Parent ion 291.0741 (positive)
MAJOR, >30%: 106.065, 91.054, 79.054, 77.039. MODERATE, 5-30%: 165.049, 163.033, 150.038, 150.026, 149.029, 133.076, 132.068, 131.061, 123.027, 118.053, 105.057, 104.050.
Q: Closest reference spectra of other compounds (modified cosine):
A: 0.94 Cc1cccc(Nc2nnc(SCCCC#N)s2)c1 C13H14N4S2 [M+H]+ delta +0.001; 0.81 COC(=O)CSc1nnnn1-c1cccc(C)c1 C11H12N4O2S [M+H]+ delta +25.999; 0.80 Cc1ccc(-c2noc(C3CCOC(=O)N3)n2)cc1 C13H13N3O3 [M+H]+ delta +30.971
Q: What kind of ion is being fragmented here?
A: [M+H]+
Q: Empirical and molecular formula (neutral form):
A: C13H14N4S2
Q: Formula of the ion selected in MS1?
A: C13H15N4S2+
Q: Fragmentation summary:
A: 106.065 C7H8N+, 105.057 C7H7N+, 104.050 C7H6N+, 91.054 C7H7+, 79.054 C6H7+, 77.039 C6H5+
Q: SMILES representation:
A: C(C#N)CCSc1nnc(Nc2ccc(C)cc2)s1
Q: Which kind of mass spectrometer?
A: Bruker timsTOF Pro 2
Q: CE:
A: 60 eV
Q: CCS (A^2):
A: 165.7
